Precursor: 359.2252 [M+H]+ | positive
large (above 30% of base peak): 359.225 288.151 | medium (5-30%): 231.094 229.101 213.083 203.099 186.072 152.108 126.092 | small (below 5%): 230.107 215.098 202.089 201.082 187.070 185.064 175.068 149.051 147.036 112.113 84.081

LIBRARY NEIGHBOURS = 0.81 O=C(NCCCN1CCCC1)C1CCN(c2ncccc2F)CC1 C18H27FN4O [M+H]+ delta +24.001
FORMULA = C20H27FN4O
NEUTRAL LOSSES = C4H9N (pyrrolidine) to 288.151
SMILES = N#Cc1cc(F)ccc1N1CCC(C(=O)NCCCN2CCCC2)CC1
NAME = 1-(2-cyano-4-fluorophenyl)-N-[3-(pyrrolidin-1-yl)propyl]piperidine-4-carboxamide
INSTRUMENT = Bruker timsTOF Pro 2
COLLISION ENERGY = 20/40/60 eV combined
CCS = 185.1
